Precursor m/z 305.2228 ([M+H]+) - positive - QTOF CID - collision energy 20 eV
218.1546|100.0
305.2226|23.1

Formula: C18H28N2O2
Fragments: 218.1546 C14H20NO+
Smiles: C1CN(CCN(C)C(=O)CCCc2ccc(C)cc2)CCO1
Name: N-methyl-4-(4-methylphenyl)-N-[2-(morpholin-4-yl)ethyl]butanamide
